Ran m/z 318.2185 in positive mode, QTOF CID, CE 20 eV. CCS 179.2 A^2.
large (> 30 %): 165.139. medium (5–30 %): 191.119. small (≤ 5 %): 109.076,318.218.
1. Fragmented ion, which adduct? [M+H]+
2. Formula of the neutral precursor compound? C18H27N3O2
3. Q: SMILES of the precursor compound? CC(C)CN(Cc1ccccn1)C(=O)NC1CC12CCOCC2
